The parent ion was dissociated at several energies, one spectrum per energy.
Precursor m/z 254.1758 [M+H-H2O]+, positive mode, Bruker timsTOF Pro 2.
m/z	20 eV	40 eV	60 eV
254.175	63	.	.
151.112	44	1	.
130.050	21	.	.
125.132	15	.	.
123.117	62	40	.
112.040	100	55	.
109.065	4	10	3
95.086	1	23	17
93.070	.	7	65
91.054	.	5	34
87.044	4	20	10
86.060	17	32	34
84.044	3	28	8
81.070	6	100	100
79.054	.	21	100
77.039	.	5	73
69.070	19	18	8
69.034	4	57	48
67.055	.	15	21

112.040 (C5H6NO2+) rules the low-energy spectrum, and 81.070 (C6H9+) rules the high-energy one.
For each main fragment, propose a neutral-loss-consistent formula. 130.050 C5H8NO3+; 112.040 C5H6NO2+; 109.065 C7H9O+; 95.086 C7H11+; 93.070 C7H9+; 87.044 C4H7O2+; 86.060 C4H8NO+; 84.044 C4H6NO+
Formula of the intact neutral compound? C14H25NO4
In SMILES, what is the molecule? CCC(C)C(NC(=O)COC1CCCCC1)C(=O)O
